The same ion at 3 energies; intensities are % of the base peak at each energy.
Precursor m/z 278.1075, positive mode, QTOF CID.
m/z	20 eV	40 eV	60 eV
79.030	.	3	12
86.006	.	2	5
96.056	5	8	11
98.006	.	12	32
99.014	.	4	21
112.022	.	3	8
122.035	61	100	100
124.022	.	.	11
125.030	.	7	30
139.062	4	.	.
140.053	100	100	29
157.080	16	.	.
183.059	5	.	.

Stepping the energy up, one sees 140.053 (C7H10NS+) lose its lead to 122.035 (C5H4N3O+).
adduct	[M+H]+
fragments	157.080 C7H13N2S+, 140.053 C7H10NS+, 125.030 C6H7NS+, 124.022 C6H6NS+, 122.035 C5H4N3O+, 96.056 C4H6N3+, 79.030 C4H3N2+
formula	C12H15N5OS
smiles	CCC(C)(NC(=O)Nc1cccnn1)c1nccs1
name	1-(pyridazin-3-yl)-3-[2-(1,3-thiazol-2-yl)butan-2-yl]urea
